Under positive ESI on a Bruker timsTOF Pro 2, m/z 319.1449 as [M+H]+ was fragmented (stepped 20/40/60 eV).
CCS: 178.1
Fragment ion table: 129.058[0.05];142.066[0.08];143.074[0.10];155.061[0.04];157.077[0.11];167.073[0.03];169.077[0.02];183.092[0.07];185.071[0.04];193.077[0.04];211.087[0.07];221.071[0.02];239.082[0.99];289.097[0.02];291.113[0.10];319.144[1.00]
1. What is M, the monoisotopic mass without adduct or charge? 318.1368
2. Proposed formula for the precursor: C20H19N2O2+
3. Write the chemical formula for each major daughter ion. 291.113 C18H15N2O2+; 239.082 C14H11N2O2+; 157.077 C10H9N2+; 143.074 C10H9N+; 142.066 C10H8N+
4. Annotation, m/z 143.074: C10H9N+
5. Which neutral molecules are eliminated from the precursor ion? C2H4 (ethylene) to 291.113
6. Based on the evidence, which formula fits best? C20H18N2O2
7. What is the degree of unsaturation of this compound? 13
8. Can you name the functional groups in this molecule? imide; benzene ring; pyridine
9. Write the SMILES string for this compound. O=C1C2C3C=CC(CC3)C2C(=O)N1Cc1ccc2ncccc2c1
